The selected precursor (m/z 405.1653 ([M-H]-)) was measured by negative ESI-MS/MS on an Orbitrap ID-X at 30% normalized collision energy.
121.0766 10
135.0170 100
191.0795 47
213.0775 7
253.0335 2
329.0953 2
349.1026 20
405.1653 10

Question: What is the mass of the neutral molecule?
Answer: 406.1729
Question: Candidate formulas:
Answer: C15H26F4N2O6 (-0.3 ppm), C19H21F3N6O (-0.8 ppm), C17H31F4O2PS (+1.8 ppm), C16H31ClN6S2 (-3.5 ppm), C20H32ClFO3S (-4.7 ppm); 67 CHNOPSFCl formulas within 5 ppm
Question: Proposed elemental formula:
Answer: C19H21F3N6O
Question: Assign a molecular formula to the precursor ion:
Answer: C19H20F3N6O-
Question: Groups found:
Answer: amide, pyridine, pyrazole, trifluoromethyl
Question: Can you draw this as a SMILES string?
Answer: Cc1cc(C)n(-c2ccc(NC(=O)c3cnn(C(C)(C)C)c3C(F)(F)F)cn2)n1
